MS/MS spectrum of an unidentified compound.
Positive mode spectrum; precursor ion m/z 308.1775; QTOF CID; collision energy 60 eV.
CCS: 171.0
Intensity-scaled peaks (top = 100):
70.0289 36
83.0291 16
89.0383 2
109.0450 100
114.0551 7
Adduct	[M+H]+
Formula	C16H22FN3O2
Smiles	O=C(N1CCOCC1)N1CCN(Cc2cccc(F)c2)CC1
